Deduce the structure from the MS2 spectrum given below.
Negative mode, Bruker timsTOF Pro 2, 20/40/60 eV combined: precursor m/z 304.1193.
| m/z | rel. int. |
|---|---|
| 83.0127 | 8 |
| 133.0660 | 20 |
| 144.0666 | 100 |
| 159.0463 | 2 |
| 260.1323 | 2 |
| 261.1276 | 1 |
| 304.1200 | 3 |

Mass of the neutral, [M-H]- basis: 304.1193 + 1.0073 = 305.1266 Da
Elemental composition C16H19NO5 (+0.8 ppm, RDBE 8), picked from 30 formulas within 10 ppm.
Observed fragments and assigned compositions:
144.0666 C6H10NO3-, loss of C10H8O2
133.0660 C9H9O-, loss of C7H9NO4
83.0127 C4H3O2-, loss of C12H15NO3
The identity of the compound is O=C(O)CC1COCCN1C(=O)C1CCOc2ccccc21, formula C16H19NO5.
